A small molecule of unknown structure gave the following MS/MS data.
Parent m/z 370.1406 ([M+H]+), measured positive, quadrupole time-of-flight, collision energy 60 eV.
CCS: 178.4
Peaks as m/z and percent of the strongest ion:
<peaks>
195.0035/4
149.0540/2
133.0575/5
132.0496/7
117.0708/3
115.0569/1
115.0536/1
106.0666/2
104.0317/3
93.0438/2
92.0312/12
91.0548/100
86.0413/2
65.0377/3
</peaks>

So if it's [M+H]+, the molecule itself is 370.1406 - 1.0073 = 369.1333 Da.
Mass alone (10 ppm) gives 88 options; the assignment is C17H21F2N3O2S, error +2.9 ppm, RDBE 8.
Can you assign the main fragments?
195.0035 C5H5F2N2O2S+, loss of C12H17N
133.0575 C5H7F2N2+, loss of C12H15NO2S
132.0496 C5H10NOS+, loss of C12H12F2N2O
These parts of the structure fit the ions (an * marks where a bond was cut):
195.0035 *S(=O)(=O)c1cnn(CC(F)F)c1
133.0575 *c1cnn(CC(F)F)c1
Identification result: N-benzyl-N-(1-cyclopropylethyl)-1-(2,2-difluoroethyl)-1H-pyrazole-4-sulfonamide (C17H21F2N3O2S) with SMILES CC(C1CC1)N(Cc1ccccc1)S(=O)(=O)c1cnn(CC(F)F)c1.
